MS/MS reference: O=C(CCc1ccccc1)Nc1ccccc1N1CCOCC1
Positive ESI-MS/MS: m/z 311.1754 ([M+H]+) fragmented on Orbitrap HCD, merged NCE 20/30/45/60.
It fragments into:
major (> 30 %):
311.1751 / 179.1177 / 105.0696
moderate (5–30 %):
293.1647 / 188.0942 / 147.0913 / 91.0539
minor (≤ 5 %):
158.0837 / 135.0914 / 133.0757 / 133.0645 / 132.0680 / 107.0601 / 103.0540 / 79.0540
